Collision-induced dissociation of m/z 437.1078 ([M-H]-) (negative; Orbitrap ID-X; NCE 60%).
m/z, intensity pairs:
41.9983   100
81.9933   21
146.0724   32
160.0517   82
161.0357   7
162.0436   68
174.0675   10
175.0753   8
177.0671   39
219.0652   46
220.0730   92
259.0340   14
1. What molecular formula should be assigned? C19H17F3N4O5
2. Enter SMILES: COc1c(C)cnc2c1c(=O)n(CC(=O)Nc1ccc(OC(F)(F)F)cc1)c(=O)n2C
